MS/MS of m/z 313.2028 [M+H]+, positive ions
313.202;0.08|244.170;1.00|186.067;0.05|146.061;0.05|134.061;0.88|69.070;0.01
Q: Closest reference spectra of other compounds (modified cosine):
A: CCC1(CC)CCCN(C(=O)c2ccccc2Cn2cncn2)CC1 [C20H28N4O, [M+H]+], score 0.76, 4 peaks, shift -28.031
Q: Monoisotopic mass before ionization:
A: 312.1950
Q: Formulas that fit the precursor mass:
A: C18H24N4O (+1.6 ppm), C16H29N2O2P (-3.7 ppm), C8H25FN10S (-4.2 ppm), C13H24F4N4 (+5.8 ppm), C17H28O5 (+5.9 ppm); 20 CHNOPSFCl formulas within 10 ppm
Q: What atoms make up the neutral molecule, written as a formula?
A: C18H24N4O
Q: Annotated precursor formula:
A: C18H25N4O+
Q: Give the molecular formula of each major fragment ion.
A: 244.170 C16H22NO+; 186.067 C10H8N3O+; 146.061 C9H8NO+; 134.061 C8H8NO+
Q: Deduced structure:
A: CC(C)CC1(CNC(=O)c2ccccc2Cn2cncn2)CC1
Q: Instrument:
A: Bruker timsTOF Pro 2
Q: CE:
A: 20 eV
Q: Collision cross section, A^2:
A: 183.9
